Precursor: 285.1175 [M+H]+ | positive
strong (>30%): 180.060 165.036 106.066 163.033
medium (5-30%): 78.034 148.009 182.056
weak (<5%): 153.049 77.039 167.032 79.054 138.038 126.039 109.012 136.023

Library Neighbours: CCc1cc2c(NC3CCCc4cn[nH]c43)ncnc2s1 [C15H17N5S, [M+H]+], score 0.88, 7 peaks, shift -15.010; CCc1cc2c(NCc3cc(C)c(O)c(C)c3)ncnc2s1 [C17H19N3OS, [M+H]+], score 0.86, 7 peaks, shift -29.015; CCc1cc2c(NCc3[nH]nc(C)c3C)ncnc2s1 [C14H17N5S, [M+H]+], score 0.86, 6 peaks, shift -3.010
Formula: C15H16N4S
Fragments: 180.060 C8H10N3S+, 165.036 C7H7N3S+, 106.066 C7H8N+
Groups: pyridine, thiophene, pyrimidine
Smiles: N(c1ncnc2sc(CC)cc12)C(C)c1cccnc1
Instrument: Bruker timsTOF Pro 2
Collision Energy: 40 eV
Ccs: 170.9
